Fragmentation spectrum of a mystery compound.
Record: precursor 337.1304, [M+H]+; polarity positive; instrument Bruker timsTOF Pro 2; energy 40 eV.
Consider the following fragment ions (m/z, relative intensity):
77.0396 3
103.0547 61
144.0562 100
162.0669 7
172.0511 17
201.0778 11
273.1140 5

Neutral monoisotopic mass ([M+H]+): 337.1304 - 1.0073 = 336.1231 Da
66 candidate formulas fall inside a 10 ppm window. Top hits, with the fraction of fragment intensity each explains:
C11H16N10OS +0.6 ppm, 100%
C18H16N4O3 +2.6 ppm, 100%
C18H16F4N2 -5.5 ppm, 100%
Although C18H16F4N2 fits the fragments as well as C18H16N4O3 does, the formula is C18H16N4O3 (+2.6 ppm, RDBE 13).
Assign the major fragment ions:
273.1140 C17H13N4+, loss of CH4O3
201.0778 C10H9N4O+, loss of C8H8O2
172.0511 C9H6N3O+, loss of C9H11NO2
144.0562 C8H6N3+, loss of C10H11NO3
103.0547 C8H7+, loss of C10H10N4O3
77.0396 C6H5+, loss of C12H12N4O3; phenyl
These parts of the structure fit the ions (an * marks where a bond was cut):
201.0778 *CNC(=O)c1cc(-n2cccn2)ccn1
172.0511 *C(=O)c1cc(-n2cccn2)ccn1
144.0562 *c1cc(-n2cccn2)ccn1
103.0547 *CC(*)c1ccccc1
Hit: 2-phenyl-3-{[4-(1H-pyrazol-1-yl)pyridin-2-yl]formamido}propanoic acid, C18H16N4O3, O=C(NCC(C(=O)O)c1ccccc1)c1cc(-n2cccn2)ccn1
